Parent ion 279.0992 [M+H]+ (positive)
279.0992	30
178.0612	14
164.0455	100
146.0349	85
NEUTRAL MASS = 278.0916
CANDIDATE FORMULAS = C11H19O6P (0.0 ppm), C12H19ClO5 (-0.6 ppm), C14H10N6O (+1.1 ppm), C7H16F2N2O7 (-2.3 ppm); 17 CHNOPSFCl formulas within 5 ppm
FORMULA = C14H10N6O
SMILES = O=C(Nc1ccc2cn[nH]c2c1)c1cnn2cccnc12
INSTRUMENT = Orbitrap ID-X
COLLISION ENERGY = NCE 20%
